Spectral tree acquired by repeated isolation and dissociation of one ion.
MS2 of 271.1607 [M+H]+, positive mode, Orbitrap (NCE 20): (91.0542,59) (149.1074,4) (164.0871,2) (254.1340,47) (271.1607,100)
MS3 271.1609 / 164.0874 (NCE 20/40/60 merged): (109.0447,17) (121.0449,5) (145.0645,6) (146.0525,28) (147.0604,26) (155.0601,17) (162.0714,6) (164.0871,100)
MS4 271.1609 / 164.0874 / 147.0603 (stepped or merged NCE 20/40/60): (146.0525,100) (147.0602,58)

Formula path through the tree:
C17H20FN2+, minus C7H9N gives C10H11FN+, minus H3N gives C10H8F+
Molecular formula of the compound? C17H19FN2
Annotated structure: c1ccccc1CN1CC(N)C(c2ccc(F)cc2)C1
